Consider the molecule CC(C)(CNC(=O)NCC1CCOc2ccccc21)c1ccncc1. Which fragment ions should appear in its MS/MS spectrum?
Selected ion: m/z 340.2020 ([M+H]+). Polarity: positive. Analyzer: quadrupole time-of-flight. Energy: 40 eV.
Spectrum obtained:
abundant: 122.0972 [C8H12N+] | less abundant: 106.0660 [C7H8N+] / 107.0738 [C7H9N+] / 120.0814 [C8H10N+] / 121.0895 [C8H11N+] / 134.0972 [C9H12N+] / 147.0811 [C10H11O+] / 177.1029 [C10H13N2O+]
